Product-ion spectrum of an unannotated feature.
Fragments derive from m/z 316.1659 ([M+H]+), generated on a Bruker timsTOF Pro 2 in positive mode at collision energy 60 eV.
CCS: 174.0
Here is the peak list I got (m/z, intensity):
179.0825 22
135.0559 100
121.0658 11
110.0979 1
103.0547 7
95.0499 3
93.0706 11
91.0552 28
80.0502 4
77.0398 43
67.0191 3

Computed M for [M+H]+: 316.1659 - 1.0073 = 315.1586
10 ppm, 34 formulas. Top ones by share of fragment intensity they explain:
C17H21N3O3 +1.1 ppm, 100%
C10H21N9OS -1.1 ppm, 100%
C14H22FN3O4 -2.6 ppm, 100%
C12H22ClN7O +3.8 ppm, 100%
C15H26NO4P -4.2 ppm, 100%
Coverage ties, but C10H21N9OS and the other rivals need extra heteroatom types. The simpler C17H21N3O3 is right (+1.1 ppm; RDBE 9).
Proposed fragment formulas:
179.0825 C9H11N2O2+, loss of C8H11NO
135.0559 C7H7N2O+, loss of C10H15NO2
93.0706 C7H9+, loss of C10H13N3O3
91.0552 C7H7+, loss of C10H15N3O3
77.0398 C6H5+, loss of C11H17N3O3
Likely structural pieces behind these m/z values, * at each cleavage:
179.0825 *C(=O)c1n[nH]c2c1CC(C)OC2C
The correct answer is rac-(5R,7S)-3-{4H,5H,6H,7H,8H-furo[3,2-c]azepine-5-carbonyl}-5,7-dimethyl-1H,4H,5H,7H-pyrano[3,4-c]pyrazole, C17H21N3O3, SMILES CC1Cc2c(C(=O)N3CCCc4occc4C3)n[nH]c2C(C)O1.
